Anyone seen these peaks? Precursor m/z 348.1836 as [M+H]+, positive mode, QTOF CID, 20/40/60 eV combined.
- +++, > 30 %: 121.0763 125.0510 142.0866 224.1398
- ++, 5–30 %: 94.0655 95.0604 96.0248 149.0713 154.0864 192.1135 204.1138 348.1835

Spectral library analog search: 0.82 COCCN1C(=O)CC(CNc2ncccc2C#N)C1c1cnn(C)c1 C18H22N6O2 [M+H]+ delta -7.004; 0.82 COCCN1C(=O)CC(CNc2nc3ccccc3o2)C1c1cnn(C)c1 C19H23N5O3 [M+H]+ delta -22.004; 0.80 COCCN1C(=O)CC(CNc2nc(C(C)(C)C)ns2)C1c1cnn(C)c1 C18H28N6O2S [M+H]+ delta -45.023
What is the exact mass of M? 347.1758
What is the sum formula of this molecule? C17H22FN5O2
Which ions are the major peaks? 224.1398 C11H18N3O2+, 125.0510 C6H6FN2+, 121.0763 C7H9N2+
Canonical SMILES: COCCN1C(=O)CC(CNc2ccc(F)cn2)C1c1cnn(C)c1
